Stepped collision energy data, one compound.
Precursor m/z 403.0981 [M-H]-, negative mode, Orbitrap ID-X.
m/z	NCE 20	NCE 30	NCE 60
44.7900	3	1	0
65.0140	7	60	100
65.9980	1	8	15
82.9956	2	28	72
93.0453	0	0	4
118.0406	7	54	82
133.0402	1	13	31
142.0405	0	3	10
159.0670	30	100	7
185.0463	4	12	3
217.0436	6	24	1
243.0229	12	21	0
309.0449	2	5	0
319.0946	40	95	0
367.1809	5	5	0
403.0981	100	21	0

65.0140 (C3HN2-) becomes the base peak at high energy, while 403.0981 (C20H15N6O2S-) holds that role at low energy.
Note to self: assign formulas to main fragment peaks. 319.0946 C16H11N6O2-, 243.0229 C12H7N2O2S-, 217.0436 C11H9N2OS-, 185.0463 C9H5N4O-, 133.0402 C7H5N2O-, 82.9956 C4H3S-, 65.0140 C3HN2-. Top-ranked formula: C20H16N6O2S. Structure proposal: Nc1c(C(=O)Nc2cccc(NC(=O)c3cccs3)c2)cnn1-c1ccccn1.
